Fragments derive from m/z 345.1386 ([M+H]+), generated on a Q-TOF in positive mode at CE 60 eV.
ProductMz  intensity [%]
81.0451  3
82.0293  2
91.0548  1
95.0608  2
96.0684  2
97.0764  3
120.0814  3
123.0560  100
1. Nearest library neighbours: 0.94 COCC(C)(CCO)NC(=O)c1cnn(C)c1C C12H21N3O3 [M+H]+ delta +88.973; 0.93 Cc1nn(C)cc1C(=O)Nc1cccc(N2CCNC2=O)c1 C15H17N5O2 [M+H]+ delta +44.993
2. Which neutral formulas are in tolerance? C17H20N4O2S (+1.8 ppm), C15H27Cl2FO3 (-2.3 ppm), C11H22F2N4O4S (-4.8 ppm), C13H16N10S (+9.6 ppm); 72 CHNOPSFCl formulas within 10 ppm
3. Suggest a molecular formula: C17H20N4O2S
4. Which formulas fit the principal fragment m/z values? 123.0560 C6H7N2O+; 81.0451 C4H5N2+
5. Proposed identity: 3-(1,3-dimethyl-1H-pyrazole-5-carbonyl)-N-(4-methylphenyl)-1,3-thiazolidine-4-carboxamide
6. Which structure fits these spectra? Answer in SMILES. Cc1ccc(NC(=O)C2CSCN2C(=O)c2cc(C)nn2C)cc1
